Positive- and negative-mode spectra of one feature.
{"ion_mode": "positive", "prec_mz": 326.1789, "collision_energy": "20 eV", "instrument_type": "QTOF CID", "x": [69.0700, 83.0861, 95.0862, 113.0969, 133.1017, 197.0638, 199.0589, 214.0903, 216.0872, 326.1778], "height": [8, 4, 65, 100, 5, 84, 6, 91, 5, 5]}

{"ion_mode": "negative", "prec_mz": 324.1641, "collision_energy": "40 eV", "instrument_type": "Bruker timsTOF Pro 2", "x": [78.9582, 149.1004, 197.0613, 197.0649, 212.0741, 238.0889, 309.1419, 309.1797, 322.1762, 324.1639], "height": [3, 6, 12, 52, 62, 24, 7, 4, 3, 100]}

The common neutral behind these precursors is 325.1716 from 326.1789 as [M+H]+, 325.1714 from 324.1641 as [M-H]-.
FORMULA	C17H27NO3S
FRAGMENTS	from the [M-H]- precursor, 309.1419 C16H23NO3S-, 212.0741 C10H14NO2S-, 197.0649 C10H13O2S-
SMILES	c1cc(C(C)(C)C)ccc1S(=O)(=O)NC(C)C1CCOCC1
